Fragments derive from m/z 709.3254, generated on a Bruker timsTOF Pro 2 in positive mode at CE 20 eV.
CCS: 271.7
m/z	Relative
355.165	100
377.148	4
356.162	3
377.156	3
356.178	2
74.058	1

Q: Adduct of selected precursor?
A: [2M+H]+
Q: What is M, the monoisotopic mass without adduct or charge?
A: 354.1580
Q: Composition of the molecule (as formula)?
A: C20H22N2O4
Q: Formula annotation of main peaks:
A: 355.165 C20H23N2O4+
Q: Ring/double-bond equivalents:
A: 11
Q: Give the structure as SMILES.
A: O=C(COc1ccccc1)Nc1ccc(CC(=O)N2CCOCC2)cc1
